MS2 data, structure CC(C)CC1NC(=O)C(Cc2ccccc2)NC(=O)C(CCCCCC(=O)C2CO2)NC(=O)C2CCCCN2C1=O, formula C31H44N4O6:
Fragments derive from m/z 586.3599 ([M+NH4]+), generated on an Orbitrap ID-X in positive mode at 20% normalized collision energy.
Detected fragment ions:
  84.081=33
  170.118=20
  197.165=2
  225.160=21
  281.187=6
  309.181=44
  317.187=3
  345.182=10
  372.229=34
  440.255=5
  456.250=19
  458.265=13
  541.339=11
  551.323=6
  569.334=100
